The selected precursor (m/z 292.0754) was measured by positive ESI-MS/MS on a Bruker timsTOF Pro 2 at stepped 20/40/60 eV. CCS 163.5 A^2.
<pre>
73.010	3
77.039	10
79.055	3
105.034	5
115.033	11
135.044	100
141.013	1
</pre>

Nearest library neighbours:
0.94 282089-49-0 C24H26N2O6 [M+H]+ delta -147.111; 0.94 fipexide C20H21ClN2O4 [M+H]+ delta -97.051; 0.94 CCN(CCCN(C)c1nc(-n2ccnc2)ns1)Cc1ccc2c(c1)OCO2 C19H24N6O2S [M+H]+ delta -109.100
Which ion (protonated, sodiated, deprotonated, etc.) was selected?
[M+H]+
Based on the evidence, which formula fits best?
C13H13N3O3S
Peak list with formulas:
135.044 C8H7O2+, 115.033 C4H7N2S+, 77.039 C6H5+
Top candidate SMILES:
C1Oc2ccc(CNC(=O)Nc3ncc(C)s3)cc2O1
